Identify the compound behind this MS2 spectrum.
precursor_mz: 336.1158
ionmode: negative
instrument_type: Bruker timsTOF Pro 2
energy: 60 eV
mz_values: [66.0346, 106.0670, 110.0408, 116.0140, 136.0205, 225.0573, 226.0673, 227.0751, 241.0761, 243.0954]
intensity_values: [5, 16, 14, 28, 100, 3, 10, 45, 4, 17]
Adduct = [M-H]-
Formula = C19H16FN3O2
Smiles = O=C(Nc1ccc(F)cc1)c1ccc(CNC(=O)c2ccc[nH]2)cc1
